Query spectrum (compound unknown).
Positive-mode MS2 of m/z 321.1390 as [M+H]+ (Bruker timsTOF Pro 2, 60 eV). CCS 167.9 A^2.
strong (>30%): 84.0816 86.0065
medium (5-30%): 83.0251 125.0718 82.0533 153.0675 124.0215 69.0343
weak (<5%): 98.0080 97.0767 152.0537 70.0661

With [M+H]+ as the ion type, we get M = 321.1390 - 1.0073 = 320.1317.
A 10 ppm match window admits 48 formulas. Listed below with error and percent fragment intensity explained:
C12H21FN4O3S -0.4 ppm, 100%
C13H25N2O3PS -2.0 ppm, 100%
C15H20N4O2S +3.2 ppm, 100%
C12H24N4O2S2 -7.3 ppm, 100%
Fragment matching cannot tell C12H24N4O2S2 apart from C15H20N4O2S; the correct formula is C15H20N4O2S (+3.2 ppm, RDBE 8).
Reading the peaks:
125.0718 C6H9N2O+, loss of C9H12N2OS
86.0065 C3H4NS+, loss of C12H17N3O2
84.0816 C5H10N+, loss of C10H11N3O2S; tetrahydropyridinium (piperidine type)
83.0251 C3H3N2O+, loss of C12H18N2OS
82.0533 C4H6N2+, loss of C11H15N2O2S
Portions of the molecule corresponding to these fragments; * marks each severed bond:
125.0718 *CCCc1nc(C)no1
86.0065 *c1nccs1
84.0816 *C1CCCCN1*
83.0251 *c1nc(C)no1
Confirmed: C(CC(=O)N1CCCCC1c1nccs1)Cc1nc(C)no1 (C15H20N4O2S).
Stereo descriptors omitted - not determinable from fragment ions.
